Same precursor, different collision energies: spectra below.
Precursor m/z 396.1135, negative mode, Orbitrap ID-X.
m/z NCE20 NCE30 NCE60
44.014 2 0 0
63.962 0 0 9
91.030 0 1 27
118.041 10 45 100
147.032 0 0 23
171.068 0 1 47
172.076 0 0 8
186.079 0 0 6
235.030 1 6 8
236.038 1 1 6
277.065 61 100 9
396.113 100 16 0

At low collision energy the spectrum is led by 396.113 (C19H18N5O3S-); at high energy, 118.041 (C6H4N3-) takes over.
ADDUCT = [M-H]-
FRAGMENTS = 277.065 C13H13N2O3S-; 118.041 C6H4N3-
FORMULA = C19H19N5O3S
SMILES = CC(NS(=O)(=O)c1cc2c3c(c1)CC(=O)N3CCC2)c1nnc2ccccn12
